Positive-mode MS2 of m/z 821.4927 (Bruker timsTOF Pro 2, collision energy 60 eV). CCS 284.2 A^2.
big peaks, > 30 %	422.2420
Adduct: [2M+Na]+
Formula: C23H33N3O3
